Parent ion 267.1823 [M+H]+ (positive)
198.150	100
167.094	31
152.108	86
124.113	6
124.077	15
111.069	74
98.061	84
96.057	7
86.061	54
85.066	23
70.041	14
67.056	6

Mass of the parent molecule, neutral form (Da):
266.1743
MolecularFormula:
C13H22N4O2
What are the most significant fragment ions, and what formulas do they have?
198.150 C11H20NO2+; 152.108 C9H14NO+; 98.061 C5H8NO+
Predicted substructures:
tertiary amine; morpholine
Putative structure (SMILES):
CCOC1CC(CN2CCOCC2c2nc[nH]n2)C1
MS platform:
Bruker timsTOF Pro 2
Energy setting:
40 eV
CCS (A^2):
156.2
